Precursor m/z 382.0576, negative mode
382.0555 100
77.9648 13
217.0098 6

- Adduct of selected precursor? [M-H]-
- Formula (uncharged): C12H21N3O5S3
- Connectivity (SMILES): C(CCN1CC(NCC)c2cc(S(N)(=O)=O)sc2S1(=O)=O)OC
- So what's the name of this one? Brinzolamide
- Instrument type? Orbitrap ID-X
- Energy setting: NCE 20%
